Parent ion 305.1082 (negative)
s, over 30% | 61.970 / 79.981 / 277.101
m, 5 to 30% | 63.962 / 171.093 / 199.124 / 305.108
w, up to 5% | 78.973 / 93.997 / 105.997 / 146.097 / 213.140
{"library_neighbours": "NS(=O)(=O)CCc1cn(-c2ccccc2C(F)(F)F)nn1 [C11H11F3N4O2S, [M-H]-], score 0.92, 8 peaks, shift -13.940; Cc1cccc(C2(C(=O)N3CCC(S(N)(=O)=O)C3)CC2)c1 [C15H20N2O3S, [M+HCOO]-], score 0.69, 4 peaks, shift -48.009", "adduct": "[M-H]-", "candidate_formulas": "C12H12F2N8 (+0.6 ppm), C14H18N4O2S (+1.4 ppm), C12H20FN2O4P (+3.3 ppm); 21 CHNOPSFCl formulas within 5 ppm", "formula": "C14H18N4O2S", "rdbe": "8", "smiles": "NS(=O)(=O)CCc1cn(-c2cccc3c2CCCC3)nn1", "instrument": "Orbitrap ID-X, MSn scans merged into one pseudo-MS2", "collision_energy": "merged NCE 15/20/40/60"}
